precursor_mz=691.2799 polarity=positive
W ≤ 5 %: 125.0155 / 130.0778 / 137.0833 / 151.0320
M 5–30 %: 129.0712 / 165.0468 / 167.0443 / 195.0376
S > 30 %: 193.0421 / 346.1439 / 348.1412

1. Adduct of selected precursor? [2M+H]+
2. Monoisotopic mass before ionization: 345.1356
3. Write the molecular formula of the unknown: C17H20ClN5O
4. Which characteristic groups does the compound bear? amide, primary amine, benzene ring, pyrrolidine, aryl chloride
5. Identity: (3R,4S)-1-{1-[(2-chlorophenyl)methyl]cyclopropanecarbonyl}-4-(1H-1,2,3-triazol-1-yl)pyrrolidin-3-amine
6. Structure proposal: NC1CN(C(=O)C2(Cc3ccccc3Cl)CC2)CC1n1ccnn1
7. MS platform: Bruker timsTOF Pro 2
8. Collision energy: 20/40/60 eV combined
9. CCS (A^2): 245.1
